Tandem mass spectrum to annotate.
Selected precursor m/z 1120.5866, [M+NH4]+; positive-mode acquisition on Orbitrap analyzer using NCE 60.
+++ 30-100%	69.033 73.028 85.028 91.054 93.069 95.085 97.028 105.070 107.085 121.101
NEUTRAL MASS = 1102.5560
PRECURSOR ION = C54H90NO23+
FORMULA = C54H86O23
RDBE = 12
CLASS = Triterpenoids
SMILES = C=C(C)C(C)C1OC23CC4(CO2)C(CCC2C5(C)CCC(OC6OCC(O)C(OC7OC(CO)C(O)C(OC8OCC(O)C(O)C8O)C7O)C6OC6OC(CO)C(O)C6O)C(C)(C)C5CCC24C)C3C(C)(O)C1OC(C)=O
